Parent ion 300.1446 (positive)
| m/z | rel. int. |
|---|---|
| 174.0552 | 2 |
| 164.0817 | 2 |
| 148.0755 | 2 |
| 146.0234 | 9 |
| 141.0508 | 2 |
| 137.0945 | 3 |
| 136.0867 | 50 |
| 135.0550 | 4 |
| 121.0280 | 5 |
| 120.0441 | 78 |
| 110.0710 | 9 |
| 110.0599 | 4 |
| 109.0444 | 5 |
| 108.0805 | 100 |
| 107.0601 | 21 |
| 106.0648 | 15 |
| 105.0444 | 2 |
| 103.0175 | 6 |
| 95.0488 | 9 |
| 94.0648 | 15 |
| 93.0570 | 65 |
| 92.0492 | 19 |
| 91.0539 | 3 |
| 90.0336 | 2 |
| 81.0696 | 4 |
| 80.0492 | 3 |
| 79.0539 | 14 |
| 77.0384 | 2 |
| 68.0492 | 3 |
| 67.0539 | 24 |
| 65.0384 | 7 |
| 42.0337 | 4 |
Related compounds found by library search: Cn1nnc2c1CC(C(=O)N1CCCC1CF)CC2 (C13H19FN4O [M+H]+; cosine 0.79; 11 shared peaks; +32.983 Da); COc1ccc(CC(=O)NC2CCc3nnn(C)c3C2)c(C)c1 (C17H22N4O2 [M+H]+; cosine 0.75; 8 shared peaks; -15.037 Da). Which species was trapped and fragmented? [M+H]+. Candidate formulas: C11H22FNO7 (-2.4 ppm), C15H17N5O2 (-3.0 ppm), C8H22FN7S2 (+3.7 ppm); 12 CHNOPSFCl formulas within 5 ppm. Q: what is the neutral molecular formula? C15H17N5O2. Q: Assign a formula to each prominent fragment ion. 136.0867 C7H10N3+, 120.0441 C7H6NO+, 107.0601 C6H7N2+, 93.0570 C6H7N+, 67.0539 C5H7+. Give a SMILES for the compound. Cn1nnc2c1CC(C(=O)Nc1ccc(C(N)=O)cc1)CC2. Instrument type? Orbitrap ID-X. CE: NCE 60%.
